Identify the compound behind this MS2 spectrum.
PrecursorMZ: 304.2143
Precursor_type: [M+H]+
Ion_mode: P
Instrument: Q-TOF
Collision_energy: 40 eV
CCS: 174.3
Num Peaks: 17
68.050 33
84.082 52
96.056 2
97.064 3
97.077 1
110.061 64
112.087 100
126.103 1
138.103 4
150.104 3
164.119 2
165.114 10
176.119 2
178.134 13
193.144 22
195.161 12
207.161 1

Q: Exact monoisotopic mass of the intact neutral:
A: 303.2059
Q: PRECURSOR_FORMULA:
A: C16H26N5O+
Q: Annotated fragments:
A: 112.087 C5H10N3+, 110.061 C6H8NO+, 84.082 C5H10N+
Q: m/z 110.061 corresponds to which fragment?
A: C6H8NO+
Q: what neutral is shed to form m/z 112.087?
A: C11H16N2O
Q: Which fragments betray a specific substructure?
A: 84.082 = tetrahydropyridinium (piperidine type)
Q: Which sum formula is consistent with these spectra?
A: C16H25N5O
Q: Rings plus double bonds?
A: 7
Q: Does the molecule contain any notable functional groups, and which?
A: tertiary amine, piperidine
Q: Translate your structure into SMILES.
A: Cc1noc(C)c1CN1CCCCC1c1n[nH]c(C(C)C)n1
